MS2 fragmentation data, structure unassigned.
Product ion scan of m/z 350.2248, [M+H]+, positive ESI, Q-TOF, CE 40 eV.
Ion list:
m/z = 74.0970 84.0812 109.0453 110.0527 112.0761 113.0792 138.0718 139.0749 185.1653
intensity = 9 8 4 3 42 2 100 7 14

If [M+H]+ is correct, the neutral compound is 350.2248 - 1.0073 = 349.2175 Da.
Mass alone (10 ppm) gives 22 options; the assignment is C19H28FN3O2, error +2.8 ppm, RDBE 7.
So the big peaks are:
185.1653 C10H21N2O+, loss of C9H8FNO
138.0718 C8H9FN+, loss of C11H20N2O2
112.0761 C6H10NO+, loss of C13H19FN2O
109.0453 C7H6F+, loss of C12H23N3O2; fluorobenzyl
84.0812 C5H10N+, loss of C14H19FN2O2; tetrahydropyridinium (piperidine type)
74.0970 C4H12N+, loss of C15H17FN2O2
Product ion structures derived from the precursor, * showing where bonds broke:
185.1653 *N1CCC(C(=O)N(C)C(C)C)CC1
138.0718 *CNc1ccc(F)c(C)c1
109.0453 *c1ccc(F)c(C)c1
84.0812 *C1CCN(*)CC1
Conclusion: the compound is Cc1cc(NCC(=O)N2CCC(C(=O)N(C)C(C)C)CC2)ccc1F, formula C19H28FN3O2.
